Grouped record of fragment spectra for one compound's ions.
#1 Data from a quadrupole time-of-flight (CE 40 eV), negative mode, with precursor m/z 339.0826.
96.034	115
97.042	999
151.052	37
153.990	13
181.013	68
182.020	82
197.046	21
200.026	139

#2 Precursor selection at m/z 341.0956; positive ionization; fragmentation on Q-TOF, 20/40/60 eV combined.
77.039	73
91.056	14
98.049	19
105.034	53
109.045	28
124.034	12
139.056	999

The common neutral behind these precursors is 340.0899 from 339.0826 as [M-H]-, 340.0883 from 341.0956 as [M+H]+.
FORMULA: C15H17FN2O4S
FRAGMENTS: from the [M-H]- precursor, 200.026 C7H8N2O3S-; 182.020 C9H7FOS-; 181.013 C9H6FOS-; 151.052 C7H7N2O2-
NAME: 2-[(3-fluoro-4-methoxyphenyl)methanesulfinyl]-N-(3-methyl-1,2-oxazol-5-yl)propanamide
SMILES: COc1ccc(CS(=O)C(C)C(=O)Nc2cc(C)no2)cc1F
